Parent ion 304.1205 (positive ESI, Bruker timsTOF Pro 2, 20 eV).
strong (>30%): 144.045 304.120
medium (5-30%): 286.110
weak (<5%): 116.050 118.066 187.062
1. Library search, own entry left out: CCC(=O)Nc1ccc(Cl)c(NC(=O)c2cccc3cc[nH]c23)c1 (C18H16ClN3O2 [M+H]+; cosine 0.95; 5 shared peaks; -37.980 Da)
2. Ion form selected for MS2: [M+H]+
3. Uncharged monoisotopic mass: 303.1120
4. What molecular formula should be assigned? C17H13N5O
5. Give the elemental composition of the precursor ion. C17H14N5O+
6. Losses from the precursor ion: H2O (water) to 286.110
7. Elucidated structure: [nH]1cnnc1-c1cccc(NC(=O)c2cccc3cc[nH]c23)c1
8. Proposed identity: N-[3-(4H-1,2,4-triazol-3-yl)phenyl]-1H-indole-7-carboxamide
